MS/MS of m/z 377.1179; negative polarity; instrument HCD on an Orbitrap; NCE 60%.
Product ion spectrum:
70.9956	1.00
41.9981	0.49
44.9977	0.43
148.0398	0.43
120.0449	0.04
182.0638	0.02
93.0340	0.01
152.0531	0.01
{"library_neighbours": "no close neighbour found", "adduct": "[M+HCOO]-", "formula": "C17H20N2O3S", "precursor_ion": "C18H21N2O5S-", "fragments": "148.0398 C8H6NO2-; 120.0449 C7H6NO-; 41.9981 CNO-", "smiles": "Cc1nc(C2CCCOC2)sc1C(=O)NCc1cccc(O)c1"}
